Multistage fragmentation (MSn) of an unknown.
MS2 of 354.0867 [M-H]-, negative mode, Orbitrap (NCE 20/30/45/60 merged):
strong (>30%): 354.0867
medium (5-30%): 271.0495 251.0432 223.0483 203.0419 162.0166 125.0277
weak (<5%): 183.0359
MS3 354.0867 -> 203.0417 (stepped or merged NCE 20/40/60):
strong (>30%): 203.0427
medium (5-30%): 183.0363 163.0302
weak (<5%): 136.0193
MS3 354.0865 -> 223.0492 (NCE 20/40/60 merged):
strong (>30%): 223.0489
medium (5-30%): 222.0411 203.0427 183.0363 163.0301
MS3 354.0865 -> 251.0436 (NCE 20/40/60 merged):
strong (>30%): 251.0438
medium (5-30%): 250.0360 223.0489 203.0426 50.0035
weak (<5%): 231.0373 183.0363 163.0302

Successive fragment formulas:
C16H12F4N3O2- -(C5H6FNO2)-> C11H6F3N2-
C16H12F4N3O2- -(C4H6FNO)-> C12H6F3N2O-
Deduce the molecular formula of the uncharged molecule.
C16H13F4N3O2
Translate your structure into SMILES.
NC1(C(=O)Nc2ccc(Oc3ccc(C(F)(F)F)cn3)c(F)c2)CC1
